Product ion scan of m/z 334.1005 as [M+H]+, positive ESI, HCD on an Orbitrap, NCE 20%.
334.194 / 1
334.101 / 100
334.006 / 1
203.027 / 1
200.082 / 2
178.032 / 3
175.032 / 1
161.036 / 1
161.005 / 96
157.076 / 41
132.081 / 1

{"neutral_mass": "333.0936", "candidate_formulas": "C12H25Cl2NO3S (0.0 ppm), C19H15N3OS (-1.1 ppm), C8H20FN5O4S2 (-2.6 ppm), C9H21FN3O5PS (+2.6 ppm); 37 CHNOPSFCl formulas within 5 ppm", "formula": "C19H15N3OS", "fragments": "178.032 C9H8NOS+; 161.005 C9H5OS+; 157.076 C10H9N2+", "rdbe": "14", "groups": "amide; benzene ring; indole; thiophene", "smiles": "Cc1[nH]c2ccccc2c1C=NNC(=O)c1csc2ccccc12"}
